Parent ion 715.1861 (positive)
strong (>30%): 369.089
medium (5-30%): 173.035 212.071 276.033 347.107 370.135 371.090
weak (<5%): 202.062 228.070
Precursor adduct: [2M+Na]+. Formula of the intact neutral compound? C17H18N2O4S. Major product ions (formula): 212.071 C13H10NO2+. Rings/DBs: 10. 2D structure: O=C(c1ccco1)N1CCc2cc(S(=O)(=O)N3CCCC3)ccc21. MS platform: Bruker timsTOF Pro 2. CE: 20/40/60 eV combined. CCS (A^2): 254.1.
